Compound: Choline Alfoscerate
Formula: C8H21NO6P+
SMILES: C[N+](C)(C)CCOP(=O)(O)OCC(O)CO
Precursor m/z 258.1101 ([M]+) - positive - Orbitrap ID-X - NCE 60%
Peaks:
44.0494	4	C2H6N+
45.0334	27	C2H5O+
56.0494	3	C3H6N+
57.0334	2	C3H5O+
58.0650	4	C3H8N+
60.0806	56	C3H10N+
71.0727	25	C4H9N+
86.0962	100	C5H12N+
98.9840	37	H4O4P+
104.1068	94	C5H14NO+
124.9996	95	C2H6O4P+
184.0734	14	C5H15NO4P+
